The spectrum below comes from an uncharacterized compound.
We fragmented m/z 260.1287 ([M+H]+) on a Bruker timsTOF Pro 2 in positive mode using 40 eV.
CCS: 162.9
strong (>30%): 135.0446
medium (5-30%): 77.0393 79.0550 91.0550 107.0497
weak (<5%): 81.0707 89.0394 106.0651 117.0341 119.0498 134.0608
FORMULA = C15H17NO3
SMILES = C1CC=CC1CC(=O)NCc1cccc(C(=O)O)c1
